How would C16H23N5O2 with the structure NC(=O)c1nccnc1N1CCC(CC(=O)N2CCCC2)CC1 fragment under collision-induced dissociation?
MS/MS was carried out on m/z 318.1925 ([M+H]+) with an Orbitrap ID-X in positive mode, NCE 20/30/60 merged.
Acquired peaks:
**medium [5 to 30%]** 55.0543 [C4H7+],98.0601 [C5H8NO+],131.0605 [C8H7N2+],151.0615 [C6H7N4O+],158.0713 [C9H8N3+],160.0870 [C9H10N3+],230.0927 [C12H12N3O2+]
**strong [over 30%]** 170.0714 [C10H8N3+],180.1384 [C11H18NO+],188.0820 [C10H10N3O+],301.1662 [C16H21N4O2+],318.1926 [C16H24N5O2+]
